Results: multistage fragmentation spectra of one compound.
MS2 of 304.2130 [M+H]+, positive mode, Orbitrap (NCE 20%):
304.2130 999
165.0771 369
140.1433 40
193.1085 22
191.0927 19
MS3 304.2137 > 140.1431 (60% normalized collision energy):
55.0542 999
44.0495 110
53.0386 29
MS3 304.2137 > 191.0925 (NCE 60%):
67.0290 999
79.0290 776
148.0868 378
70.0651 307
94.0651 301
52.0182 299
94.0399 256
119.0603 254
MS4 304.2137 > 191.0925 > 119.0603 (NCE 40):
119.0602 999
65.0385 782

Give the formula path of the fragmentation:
C16H26N5O+ -(C7H8N4O)-> C9H18N+
C16H26N5O+ -(C7H15N)-> C9H11N4O+ -(C2H4N2O)-> C7H7N2+
1. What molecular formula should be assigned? C16H25N5O
2. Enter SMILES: NC(=O)c1cc(N2CCN(CC3CCCCC3)CC2)ncn1
